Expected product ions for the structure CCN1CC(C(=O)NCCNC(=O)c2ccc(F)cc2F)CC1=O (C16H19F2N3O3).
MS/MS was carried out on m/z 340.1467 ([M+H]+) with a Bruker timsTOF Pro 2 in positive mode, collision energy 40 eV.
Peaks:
30-100%: 184.058, 141.016 | 5-30%: 126.056, 113.020, 112.077 | 0-5%: 183.074, 125.072, 84.045
CCS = 169.0
